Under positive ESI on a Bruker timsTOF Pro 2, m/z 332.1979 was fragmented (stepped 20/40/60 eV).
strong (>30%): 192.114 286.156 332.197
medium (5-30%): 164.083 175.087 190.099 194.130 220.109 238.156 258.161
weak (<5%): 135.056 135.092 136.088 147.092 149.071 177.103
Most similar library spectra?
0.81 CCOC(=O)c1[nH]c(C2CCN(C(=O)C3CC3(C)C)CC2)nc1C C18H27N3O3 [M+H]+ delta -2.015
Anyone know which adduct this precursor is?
[M+H]+
Which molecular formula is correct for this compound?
C18H25N3O3
Structural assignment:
CCOC(=O)c1[nH]c(C2CCN(C(=O)C3CC=CC3)CC2)nc1C
